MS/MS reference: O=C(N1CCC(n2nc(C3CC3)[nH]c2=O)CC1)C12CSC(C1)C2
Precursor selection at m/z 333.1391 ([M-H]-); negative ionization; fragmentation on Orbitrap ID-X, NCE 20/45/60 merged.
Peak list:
HIGH (> 30 %): 124.051 [C5H6N3O-],207.124 [C10H15N4O-],333.139 [C16H21N4O2S-]. MID (5–30 %): 41.998 [CNO-],123.043 [C5H5N3O-],178.098 [C9H12N3O-]. LOW (≤ 5 %): 142.033 [C6H8NOS-],205.109 [C10H13N4O-].
